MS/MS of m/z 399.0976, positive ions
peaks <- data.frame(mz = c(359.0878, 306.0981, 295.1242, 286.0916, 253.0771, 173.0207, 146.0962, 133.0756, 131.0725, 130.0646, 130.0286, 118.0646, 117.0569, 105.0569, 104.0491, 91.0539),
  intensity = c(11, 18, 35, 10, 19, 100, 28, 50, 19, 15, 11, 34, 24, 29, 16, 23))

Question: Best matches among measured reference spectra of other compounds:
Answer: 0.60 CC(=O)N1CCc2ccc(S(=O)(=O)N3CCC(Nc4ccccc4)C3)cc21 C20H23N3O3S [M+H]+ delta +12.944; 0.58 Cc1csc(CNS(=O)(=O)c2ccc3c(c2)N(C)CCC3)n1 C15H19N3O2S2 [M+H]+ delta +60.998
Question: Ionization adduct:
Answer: [M+H]+
Question: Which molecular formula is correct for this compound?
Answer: C18H17F3N2O3S
Question: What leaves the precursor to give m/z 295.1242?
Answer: F2H2O2S
Question: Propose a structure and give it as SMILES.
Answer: c1cccc(C(=O)Nc2ccc(N3CCCCS3(=O)=O)cc2)c1C(F)(F)F
Question: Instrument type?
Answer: Orbitrap ID-X
Question: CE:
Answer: NCE 60
